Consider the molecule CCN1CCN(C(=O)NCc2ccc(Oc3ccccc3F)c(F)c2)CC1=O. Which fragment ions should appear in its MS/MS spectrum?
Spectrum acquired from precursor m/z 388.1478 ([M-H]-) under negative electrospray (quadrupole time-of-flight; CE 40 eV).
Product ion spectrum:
mass/charge:
70.031 107.066 111.025 112.053 127.087 136.018 164.015 165.023 197.037 205.047 220.039 260.052 260.061 316.067
relative abundance:
17 9 19 3 66 7 30 72 3 100 4 35 6 3
